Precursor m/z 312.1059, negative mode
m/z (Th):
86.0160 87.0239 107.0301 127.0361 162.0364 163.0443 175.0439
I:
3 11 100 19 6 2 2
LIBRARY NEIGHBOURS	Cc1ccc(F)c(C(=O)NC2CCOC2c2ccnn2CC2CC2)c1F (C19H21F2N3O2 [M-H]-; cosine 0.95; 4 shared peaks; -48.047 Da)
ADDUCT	[M-H]-
NEUTRAL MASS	313.1126
CANDIDATE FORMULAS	C15H17F2NO4 (+2.0 ppm), C18H16FNO3 (+5.6 ppm), C13H14F3N5O (-6.0 ppm); 43 CHNOPSFCl formulas within 10 ppm
FORMULA	C15H17F2NO4
GROUPS	carboxylic acid, amide, benzene ring, aryl fluoride
SMILES	Fc1cc(C(=O)N(CC(=O)O)C2CCOCC2)c(F)cc1C
INSTRUMENT	Bruker timsTOF Pro 2
COLLISION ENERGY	60 eV
CCS	173.8
